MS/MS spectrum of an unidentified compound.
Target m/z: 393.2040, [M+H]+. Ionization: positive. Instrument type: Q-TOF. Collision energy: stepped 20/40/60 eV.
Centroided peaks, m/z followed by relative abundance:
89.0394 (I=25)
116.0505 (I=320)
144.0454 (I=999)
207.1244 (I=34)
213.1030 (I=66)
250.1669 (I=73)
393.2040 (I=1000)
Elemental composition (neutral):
C21H24N6O2
Which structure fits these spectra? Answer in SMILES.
O=C(c1cccc2[nH]ccc12)N1CCN(c2cc(N3CCOCC3)ncn2)CC1
Common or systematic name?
4-{4-[6-(morpholin-4-yl)pyrimidin-4-yl]piperazine-1-carbonyl}-1H-indole
